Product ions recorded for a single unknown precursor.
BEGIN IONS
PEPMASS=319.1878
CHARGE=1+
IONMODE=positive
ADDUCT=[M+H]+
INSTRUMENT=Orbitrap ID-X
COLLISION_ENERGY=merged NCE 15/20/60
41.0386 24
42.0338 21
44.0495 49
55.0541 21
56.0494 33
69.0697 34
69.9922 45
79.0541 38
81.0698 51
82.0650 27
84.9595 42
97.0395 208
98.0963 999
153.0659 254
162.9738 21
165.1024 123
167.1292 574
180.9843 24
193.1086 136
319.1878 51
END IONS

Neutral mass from [M+H]+: 319.1878 - 1.0073 = 318.1805 Da.
13 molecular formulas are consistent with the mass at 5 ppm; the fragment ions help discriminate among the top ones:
C15H22N6O2 +0.3 ppm, 97%
C15H30N2OS2 +1.8 ppm, 60%
C10H23ClN10 +3.0 ppm, 78%
C12H23FN6O3 -3.3 ppm, 92%
C13H27N4O3P -4.9 ppm, 92%
Taking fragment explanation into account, C15H22N6O2 ranks highest (+0.3 ppm; RDBE 8).
Fragment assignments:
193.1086 C9H13N4O+, loss of C6H10N2O
167.1292 C8H15N4+, loss of C7H8N2O2
153.0659 C7H9N2O2+, loss of C8H14N4
98.0963 C6H12N+, loss of C9H11N5O2
97.0395 C4H5N2O+, loss of C11H18N4O
81.0698 C6H9+, loss of C9H14N6O2
79.0541 C6H7+, loss of C9H16N6O2
69.0697 C5H9+, loss of C10H14N6O2
44.0495 C2H6N+, loss of C13H17N5O2
Suggested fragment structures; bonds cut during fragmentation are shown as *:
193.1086 *C(=O)N1CCC(Cn2ccnn2)CC1
167.1292 *N1CCC(Cn2ccnn2)CC1
153.0659 *C(=O)Nc1cc(C(C)C)on1
98.0963 *CC1CCN(*)CC1
Correct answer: CC(C)c1cc(NC(=O)N2CCC(Cn3ccnn3)CC2)no1 with formula C15H22N6O2
Alternative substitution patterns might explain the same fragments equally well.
